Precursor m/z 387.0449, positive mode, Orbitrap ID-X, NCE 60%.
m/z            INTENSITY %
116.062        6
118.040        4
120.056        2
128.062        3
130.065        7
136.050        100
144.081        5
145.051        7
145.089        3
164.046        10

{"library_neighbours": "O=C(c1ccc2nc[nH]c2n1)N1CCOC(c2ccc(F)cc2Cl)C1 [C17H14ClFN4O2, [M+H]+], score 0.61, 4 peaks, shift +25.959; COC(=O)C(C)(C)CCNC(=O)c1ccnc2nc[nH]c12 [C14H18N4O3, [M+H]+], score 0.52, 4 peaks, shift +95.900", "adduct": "[M+H]+", "formula": "C17H15BrN4O2", "fragments": "145.089 C10H11N+, 145.051 C7H5N4+, 144.081 C10H10N+, 130.065 C9H8N+, 118.040 C6H4N3+, 116.062 C9H8+", "groups": "amide; benzene ring; pyridine; morpholine; imidazole; aryl bromide", "smiles": "O=C(c1ccc2[nH]cnc2n1)N1CCOC(c2ccc(Br)cc2)C1"}
